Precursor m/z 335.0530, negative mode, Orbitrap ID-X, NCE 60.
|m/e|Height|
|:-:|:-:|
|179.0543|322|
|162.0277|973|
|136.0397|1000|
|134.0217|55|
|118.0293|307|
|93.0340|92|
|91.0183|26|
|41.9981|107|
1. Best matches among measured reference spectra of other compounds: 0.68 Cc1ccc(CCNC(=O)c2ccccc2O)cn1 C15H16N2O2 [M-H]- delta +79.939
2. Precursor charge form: [M+Cl]-
3. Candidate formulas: C12H11F3N4O2 (+0.6 ppm), C13H15F2N2O2P (-1.1 ppm), C10H22ClN2O2PS (+2.6 ppm), C7H12ClF3N8 (+3.5 ppm), C9H18ClFN4O2S (+4.3 ppm); 25 CHNOPSFCl formulas within 5 ppm
4. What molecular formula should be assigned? C12H11F3N4O2
5. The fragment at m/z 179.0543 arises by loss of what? C7H5ClO2
6. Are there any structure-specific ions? 41.9981 = cyanate
7. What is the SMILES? CC(NC(=O)c1ccccc1O)c1nc(C(F)(F)F)n[nH]1
